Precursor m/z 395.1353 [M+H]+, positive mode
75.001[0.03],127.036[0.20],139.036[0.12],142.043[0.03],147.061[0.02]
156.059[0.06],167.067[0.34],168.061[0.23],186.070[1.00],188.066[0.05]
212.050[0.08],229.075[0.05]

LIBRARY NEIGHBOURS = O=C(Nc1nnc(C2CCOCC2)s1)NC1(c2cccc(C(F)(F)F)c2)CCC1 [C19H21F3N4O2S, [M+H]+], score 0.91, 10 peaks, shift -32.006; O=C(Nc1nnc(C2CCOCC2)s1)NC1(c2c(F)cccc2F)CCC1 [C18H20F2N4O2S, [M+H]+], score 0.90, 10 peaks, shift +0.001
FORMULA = C18H20F2N4O2S
FRAGMENTS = 229.075 C8H13N4O2S+; 167.067 C10H9F2+; 156.059 C6H10N3S+; 139.036 C8H5F2+; 127.036 C7H5F2+
GROUPS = urea, benzene ring, aryl fluoride
SMILES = O=C(Nc1nnc(C2CCOCC2)s1)NC1(c2ccc(F)cc2F)CCC1
INSTRUMENT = Bruker timsTOF Pro 2
COLLISION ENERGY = 40 eV
CCS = 194.5
